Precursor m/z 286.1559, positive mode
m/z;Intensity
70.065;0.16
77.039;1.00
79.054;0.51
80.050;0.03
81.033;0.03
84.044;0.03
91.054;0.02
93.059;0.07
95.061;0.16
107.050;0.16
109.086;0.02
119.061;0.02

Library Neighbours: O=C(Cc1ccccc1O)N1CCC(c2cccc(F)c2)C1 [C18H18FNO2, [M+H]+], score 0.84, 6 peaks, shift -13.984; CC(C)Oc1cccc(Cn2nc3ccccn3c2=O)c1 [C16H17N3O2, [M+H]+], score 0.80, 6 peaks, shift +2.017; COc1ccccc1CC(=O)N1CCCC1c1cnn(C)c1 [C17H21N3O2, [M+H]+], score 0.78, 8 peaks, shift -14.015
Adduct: [M+H]+
Neutral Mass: 285.1477
Candidate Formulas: C7H21FN7O2P (+2.8 ppm), C16H19N3O2 (+3.1 ppm), C10H21F2N3O4 (-4.9 ppm), C11H20ClN7 (+6.1 ppm); 20 CHNOPSFCl formulas within 10 ppm
Formula: C16H19N3O2
Smiles: Cn1cc(C2CCCN2C(=O)C2CC2c2ccco2)cn1
Instrument: Bruker timsTOF Pro 2
Collision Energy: 60 eV
Ccs: 162.4
